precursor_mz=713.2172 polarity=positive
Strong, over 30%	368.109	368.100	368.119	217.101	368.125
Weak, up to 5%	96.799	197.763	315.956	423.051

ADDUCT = [2M+Na]+
FORMULA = C17H19N3O3S
SMILES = NC(=O)C12CC1CCCN2C(=O)CCn1sc2ccccc2c1=O
NAME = rac-(1R,6S)-2-[3-(3-oxo-2,3-dihydro-1,2-benzothiazol-2-yl)propanoyl]-2-azabicyclo[4.1.0]heptane-1-carboxamide
INSTRUMENT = Bruker timsTOF Pro 2
COLLISION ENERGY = 60 eV
CCS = 256.6
